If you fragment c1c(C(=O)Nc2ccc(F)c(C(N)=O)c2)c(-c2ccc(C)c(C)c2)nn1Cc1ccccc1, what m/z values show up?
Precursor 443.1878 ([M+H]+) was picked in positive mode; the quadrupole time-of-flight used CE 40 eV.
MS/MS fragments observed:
426.1639	5
336.1152	6
289.1350	17
263.1553	9
199.0877	29
185.1086	5
91.0553	100
